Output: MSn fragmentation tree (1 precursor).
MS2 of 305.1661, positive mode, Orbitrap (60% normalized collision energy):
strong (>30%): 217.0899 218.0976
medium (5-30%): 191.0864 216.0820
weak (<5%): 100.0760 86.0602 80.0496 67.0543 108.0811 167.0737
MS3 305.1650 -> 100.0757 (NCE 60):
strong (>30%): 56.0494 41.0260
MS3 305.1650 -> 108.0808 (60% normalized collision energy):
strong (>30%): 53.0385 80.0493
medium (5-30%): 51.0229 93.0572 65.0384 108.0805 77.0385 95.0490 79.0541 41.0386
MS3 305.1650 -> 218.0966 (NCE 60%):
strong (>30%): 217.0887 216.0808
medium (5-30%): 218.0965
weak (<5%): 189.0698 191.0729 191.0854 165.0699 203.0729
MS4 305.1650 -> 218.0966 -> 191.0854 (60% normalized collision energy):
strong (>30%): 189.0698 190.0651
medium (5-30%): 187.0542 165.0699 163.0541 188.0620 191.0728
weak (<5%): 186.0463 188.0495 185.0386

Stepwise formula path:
C20H21N2O+ -(C15H11N)-> C5H10NO+
C20H21N2O+ -(C13H11NO)-> C7H10N+
C20H21N2O+ -(C4H9NO)-> C16H12N+ -(CHN)-> C15H11+
1. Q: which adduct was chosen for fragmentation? [M+H]+
2. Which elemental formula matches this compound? C20H20N2O
3. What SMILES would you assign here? C(#CCn1c2ccccc2c2ccccc21)CN1CCOCC1
